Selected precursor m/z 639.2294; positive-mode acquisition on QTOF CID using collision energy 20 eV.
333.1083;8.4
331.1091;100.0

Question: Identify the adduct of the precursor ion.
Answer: [2M+Na]+
Question: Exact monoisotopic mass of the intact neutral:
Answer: 308.1195
Question: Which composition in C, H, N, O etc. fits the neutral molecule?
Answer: C15H20N2O3S
Question: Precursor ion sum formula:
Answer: C30H40N4NaO6S2+
